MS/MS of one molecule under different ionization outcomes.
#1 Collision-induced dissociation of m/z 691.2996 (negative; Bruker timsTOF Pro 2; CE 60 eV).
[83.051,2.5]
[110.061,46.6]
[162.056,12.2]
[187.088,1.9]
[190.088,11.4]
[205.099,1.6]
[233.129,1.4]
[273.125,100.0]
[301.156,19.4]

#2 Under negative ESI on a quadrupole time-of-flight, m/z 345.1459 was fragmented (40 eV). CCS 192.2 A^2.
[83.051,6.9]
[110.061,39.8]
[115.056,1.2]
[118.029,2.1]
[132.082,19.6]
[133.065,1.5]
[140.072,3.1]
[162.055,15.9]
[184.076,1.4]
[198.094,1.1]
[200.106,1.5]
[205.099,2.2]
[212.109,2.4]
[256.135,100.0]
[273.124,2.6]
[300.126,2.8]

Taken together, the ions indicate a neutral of 346.1534 from 691.2996 as [2M-H]-, 346.1532 from 345.1459 as [M-H]-.
{"formula": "C18H22N2O5", "fragments": "from the [M-H]- precursor, 162.055 C9H8NO2-, 140.072 C7H10NO2-, 132.082 C9H10N-, 110.061 C6H8NO-, 83.051 C5H7O-", "smiles": "CCOc1ccccc1C(=O)N1CCN(C(=O)C2(C(=O)O)CC2)CC1"}
